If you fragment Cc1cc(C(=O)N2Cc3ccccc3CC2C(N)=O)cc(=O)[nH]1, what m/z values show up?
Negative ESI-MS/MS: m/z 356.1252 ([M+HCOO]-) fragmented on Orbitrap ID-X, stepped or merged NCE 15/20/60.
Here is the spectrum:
s (above 30% of base peak): 310.1198 [C17H16N3O3-]
m (5-30%): 41.9980 [CNO-], 108.0449 [C6H6NO-]
w (below 5%): 80.0500 [C5H6N-], 158.0603 [C10H8NO-], 267.1136 [C16H15N2O2-], 151.0507 [C7H7N2O2-]
